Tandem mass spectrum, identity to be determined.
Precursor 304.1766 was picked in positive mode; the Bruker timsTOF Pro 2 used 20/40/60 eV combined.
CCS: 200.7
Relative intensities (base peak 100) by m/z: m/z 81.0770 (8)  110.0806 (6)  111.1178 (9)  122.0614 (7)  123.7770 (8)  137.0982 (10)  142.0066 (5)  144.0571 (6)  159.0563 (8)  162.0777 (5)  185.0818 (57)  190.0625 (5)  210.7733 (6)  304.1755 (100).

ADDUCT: [M+H]+
FORMULA: C15H21N5O2
GROUPS: lactam; alcohol; aniline nitrogen; piperazine; pyrrolidine; pyrimidine
SMILES: C1(=O)CN(c2cc(N3CC(O)C4(CC4)C3)ncn2)CCN1C
